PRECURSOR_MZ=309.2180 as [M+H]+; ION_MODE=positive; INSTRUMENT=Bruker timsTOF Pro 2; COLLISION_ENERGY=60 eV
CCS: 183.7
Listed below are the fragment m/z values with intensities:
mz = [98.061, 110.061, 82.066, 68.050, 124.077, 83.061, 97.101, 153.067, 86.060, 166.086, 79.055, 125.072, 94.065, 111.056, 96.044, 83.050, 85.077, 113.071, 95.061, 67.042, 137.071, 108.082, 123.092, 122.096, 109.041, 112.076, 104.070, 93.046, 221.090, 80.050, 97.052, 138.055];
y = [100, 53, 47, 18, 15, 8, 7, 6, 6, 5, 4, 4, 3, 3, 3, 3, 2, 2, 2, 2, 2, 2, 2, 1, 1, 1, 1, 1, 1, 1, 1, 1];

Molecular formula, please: C17H28N2O3
Annotation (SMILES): CCC(OC1CCCC(C)C1)C(=O)NCc1c(C)noc1C
